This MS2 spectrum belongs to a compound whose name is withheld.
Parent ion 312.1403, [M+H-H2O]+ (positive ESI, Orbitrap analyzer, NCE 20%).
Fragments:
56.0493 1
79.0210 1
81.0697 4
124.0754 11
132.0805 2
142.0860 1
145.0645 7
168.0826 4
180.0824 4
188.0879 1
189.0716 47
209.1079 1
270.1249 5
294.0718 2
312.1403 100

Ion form [M+H-H2O]+; neutral M computed as 312.1403 + 17.0033 = 329.1436.
Allowing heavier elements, C17H20BNO5 fits at +0.4 ppm (RDBE 9).
Here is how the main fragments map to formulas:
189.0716 C10H10BO3+, loss of C7H9NO
180.0824 C8H11BNO3+, loss of C9H8O
168.0826 C7H11BNO3+, loss of C10H8O
145.0645 C10H9O+, loss of C7H10BNO3
124.0754 C7H10NO+, loss of C10H9BO3
81.0697 C6H9+, loss of C11H10BNO4
Bond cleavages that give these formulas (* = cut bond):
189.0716 *C(Cc1coc2ccccc12)B(O)O
145.0645 *C(*)Cc1coc2ccccc12
Identified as c1ccc2occ(CC(NC(=O)C3CC4CCC3O4)B(O)O)c2c1 (molecular formula C17H20BNO5).
